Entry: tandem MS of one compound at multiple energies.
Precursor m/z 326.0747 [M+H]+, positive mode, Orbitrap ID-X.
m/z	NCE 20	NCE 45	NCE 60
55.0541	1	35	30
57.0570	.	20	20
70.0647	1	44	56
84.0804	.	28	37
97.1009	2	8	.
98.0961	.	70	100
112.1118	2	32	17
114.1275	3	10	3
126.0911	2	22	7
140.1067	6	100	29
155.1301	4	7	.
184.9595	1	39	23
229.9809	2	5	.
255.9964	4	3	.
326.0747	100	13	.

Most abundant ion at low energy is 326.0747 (C15H21BrNO2+); at high energy it is 98.0961 (C6H12N+).
What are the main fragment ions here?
184.9595 C7H6BrO+, 140.1067 C8H14NO+, 126.0911 C7H12NO+, 114.1275 C7H16N+, 112.1118 C7H14N+, 98.0961 C6H12N+, 84.0804 C5H10N+, 70.0647 C4H8N+
Molecular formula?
C15H20BrNO2
Molecular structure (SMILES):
CC1CCCC(C)N1C(=O)COc1ccc(Br)cc1
